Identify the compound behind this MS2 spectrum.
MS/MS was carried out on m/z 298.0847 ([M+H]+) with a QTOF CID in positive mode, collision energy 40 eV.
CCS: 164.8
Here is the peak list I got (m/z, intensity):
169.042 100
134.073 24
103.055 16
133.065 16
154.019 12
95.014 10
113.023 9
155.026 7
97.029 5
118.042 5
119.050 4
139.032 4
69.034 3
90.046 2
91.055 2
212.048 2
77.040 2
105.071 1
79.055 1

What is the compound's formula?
C14H16ClNO4
Name:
1-{[2-(2-chloro-4-methoxyphenyl)ethyl]carbamoyl}cyclopropane-1-carboxylic acid
Structure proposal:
COc1ccc(CCNC(=O)C2(C(=O)O)CC2)c(Cl)c1
